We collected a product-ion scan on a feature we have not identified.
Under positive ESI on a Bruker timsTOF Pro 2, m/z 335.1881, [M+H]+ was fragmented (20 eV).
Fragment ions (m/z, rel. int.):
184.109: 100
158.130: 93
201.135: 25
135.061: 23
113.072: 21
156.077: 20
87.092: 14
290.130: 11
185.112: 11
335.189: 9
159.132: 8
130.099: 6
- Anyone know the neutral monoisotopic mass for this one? 334.1805
- Formula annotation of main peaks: 201.135 C8H17N4O2+, 184.109 C8H14N3O2+, 158.130 C7H16N3O+
- Neutral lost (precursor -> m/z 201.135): C9H7F
- Chemical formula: C17H23FN4O2
- RDBE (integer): 8
- Structure, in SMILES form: C1(NC(=O)NC2CCc3ccc(F)cc32)CCN(C(=O)NCC)C1
